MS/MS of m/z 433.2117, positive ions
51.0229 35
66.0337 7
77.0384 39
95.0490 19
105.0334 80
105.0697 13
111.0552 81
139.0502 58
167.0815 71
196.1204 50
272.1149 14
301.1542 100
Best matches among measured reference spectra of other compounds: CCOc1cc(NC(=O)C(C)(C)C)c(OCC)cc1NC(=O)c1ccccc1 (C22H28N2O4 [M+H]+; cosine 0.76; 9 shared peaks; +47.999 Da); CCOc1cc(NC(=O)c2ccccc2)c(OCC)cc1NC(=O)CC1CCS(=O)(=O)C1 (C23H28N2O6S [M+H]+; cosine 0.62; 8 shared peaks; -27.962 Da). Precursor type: [M+H]+. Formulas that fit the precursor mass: C26H28N2O4 (-1.1 ppm), C19H39ClFO3PS (+3.3 ppm), C17H36O10S (+3.5 ppm); 70 CHNOPSFCl formulas within 5 ppm. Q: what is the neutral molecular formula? C26H28N2O4. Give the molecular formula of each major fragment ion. 301.1542 C17H21N2O3+; 272.1149 C15H16N2O3+; 196.1204 C10H16N2O2+; 105.0697 C8H9+; 105.0334 C7H5O+; 77.0384 C6H5+. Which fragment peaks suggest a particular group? 105.0334 = benzoyl; 77.0384 = phenyl. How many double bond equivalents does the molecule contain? 14. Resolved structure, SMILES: CCOc1cc(NC(=O)c2ccccc2)c(OCC)cc1NC(=O)CCc1ccccc1. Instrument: Orbitrap ID-X, MSn scans merged into one pseudo-MS2. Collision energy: merged NCE 20/30/40/60.
